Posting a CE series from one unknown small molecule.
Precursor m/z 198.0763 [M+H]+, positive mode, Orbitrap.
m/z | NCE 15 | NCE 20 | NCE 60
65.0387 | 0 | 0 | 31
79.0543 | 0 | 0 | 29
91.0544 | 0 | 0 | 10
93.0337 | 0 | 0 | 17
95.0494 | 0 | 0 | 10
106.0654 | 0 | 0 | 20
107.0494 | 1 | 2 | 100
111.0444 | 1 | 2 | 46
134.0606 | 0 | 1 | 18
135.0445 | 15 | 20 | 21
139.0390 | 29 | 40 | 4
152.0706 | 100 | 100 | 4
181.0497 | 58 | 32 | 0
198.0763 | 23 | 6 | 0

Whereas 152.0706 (C8H10NO2+) is the most intense fragment under gentle conditions, 107.0494 (C7H7O+) prevails under harsh ones.
Fragments: 181.0497 C9H9O4+; 152.0706 C8H10NO2+; 135.0445 C8H7O2+; 134.0606 C8H8NO+; 111.0444 C6H7O2+; 107.0494 C7H7O+; 106.0654 C7H8N+; 95.0494 C6H7O+
Formula: C9H11NO4
Class: Organic acids and derivatives / Carboxylic acids and derivatives
Smiles: C(N)(Cc1ccc(O)c(O)c1)C(=O)O
Name: Dl-dopa
Reported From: Mucuna pruriens, Vicia faba, Beta vulgaris, Mucuna urens and 6 more
